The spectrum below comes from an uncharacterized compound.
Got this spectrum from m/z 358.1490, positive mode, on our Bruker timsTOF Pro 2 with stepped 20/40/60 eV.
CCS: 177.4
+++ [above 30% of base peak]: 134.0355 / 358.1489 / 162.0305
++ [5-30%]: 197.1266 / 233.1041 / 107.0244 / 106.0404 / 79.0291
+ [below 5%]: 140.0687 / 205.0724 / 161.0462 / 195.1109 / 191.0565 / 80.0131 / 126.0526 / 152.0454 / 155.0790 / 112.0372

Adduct [M+H]+ -> M = 358.1490 - 1.0073 = 357.1417 Da
Elemental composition C15H18F3N5O2 (+1.3 ppm, RDBE 8), picked from 65 formulas within 10 ppm.
Explained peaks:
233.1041 C11H13N4O2+, loss of C4H6F3N
197.1266 C8H16F3N2+, loss of C7H3N3O2
162.0305 C7H4N3O2+, loss of C8H15F3N2
140.0687 C5H9F3N+, loss of C10H10N4O2
106.0404 C5H4N3+, loss of C10H15F3N2O2
The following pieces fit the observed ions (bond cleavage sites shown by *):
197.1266 *N1CCN(CC(F)(F)F)CC(C)C1
162.0305 *C(=O)c1ccc2[nH]c(=O)[nH]c2n1
Compound: CC1CN(CC(F)(F)F)CCN(C(=O)c2ccc3[nH]c(=O)[nH]c3n2)C1; Formula: C15H18F3N5O2
